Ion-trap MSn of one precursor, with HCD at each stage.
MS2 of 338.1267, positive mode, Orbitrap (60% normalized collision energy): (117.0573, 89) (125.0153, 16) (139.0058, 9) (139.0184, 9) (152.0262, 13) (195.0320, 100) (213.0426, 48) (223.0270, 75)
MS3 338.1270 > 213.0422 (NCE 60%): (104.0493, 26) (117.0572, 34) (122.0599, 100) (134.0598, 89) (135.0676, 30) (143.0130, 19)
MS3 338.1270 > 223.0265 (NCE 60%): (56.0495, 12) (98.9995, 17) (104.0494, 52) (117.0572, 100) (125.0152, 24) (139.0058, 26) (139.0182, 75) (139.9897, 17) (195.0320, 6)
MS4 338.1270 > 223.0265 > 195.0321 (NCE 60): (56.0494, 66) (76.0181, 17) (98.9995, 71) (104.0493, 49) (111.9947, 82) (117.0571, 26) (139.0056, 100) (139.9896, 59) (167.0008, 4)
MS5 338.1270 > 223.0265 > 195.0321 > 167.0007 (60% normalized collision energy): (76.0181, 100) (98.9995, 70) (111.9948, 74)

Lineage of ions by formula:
C16H21ClN3O3+ -(C7H11NO)-> C9H10ClN2O2+
C16H21ClN3O3+ -(C6H13NO)-> C10H8ClN2O2+ -(CO)-> C9H8ClN2O+ -(C2H4)-> C7H4ClN2O+
Adduct: [M+H]+
Formula: C16H20ClN3O3
Smiles: CC1CCN(C(=O)c2cc(N3CCNC3=O)ccc2Cl)CC1O
